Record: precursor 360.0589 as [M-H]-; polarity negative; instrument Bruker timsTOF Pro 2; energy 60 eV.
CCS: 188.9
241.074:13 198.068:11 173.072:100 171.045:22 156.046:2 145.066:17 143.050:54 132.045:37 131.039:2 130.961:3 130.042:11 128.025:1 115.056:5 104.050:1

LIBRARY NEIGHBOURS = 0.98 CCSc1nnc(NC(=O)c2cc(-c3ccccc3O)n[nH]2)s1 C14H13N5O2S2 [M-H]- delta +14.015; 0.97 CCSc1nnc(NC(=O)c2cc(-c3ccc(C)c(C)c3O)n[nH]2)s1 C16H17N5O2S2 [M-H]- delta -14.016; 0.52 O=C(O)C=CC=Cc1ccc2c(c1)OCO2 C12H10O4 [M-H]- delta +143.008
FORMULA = C15H15N5O2S2
SMILES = CCSc1nnc(NC(=O)c2cc(-c3cc(C)ccc3O)n[nH]2)s1
